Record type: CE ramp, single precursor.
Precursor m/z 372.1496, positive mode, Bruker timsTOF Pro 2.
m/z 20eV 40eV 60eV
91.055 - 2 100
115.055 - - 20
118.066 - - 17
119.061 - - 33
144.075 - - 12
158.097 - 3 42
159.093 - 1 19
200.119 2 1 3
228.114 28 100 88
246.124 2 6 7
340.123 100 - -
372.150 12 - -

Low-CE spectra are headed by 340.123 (C17H18N5OS+); high-CE spectra are headed by 91.055 (C7H7+).
{"adduct": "[M+H]+", "fragments": "340.123 C17H18N5OS+; 228.114 C13H14N3O+; 91.055 C7H7+", "formula": "C18H21N5O2S", "smiles": "COCc1csc(NC(=O)c2nc(C)n(-c3ccccc3C(C)C)n2)n1"}
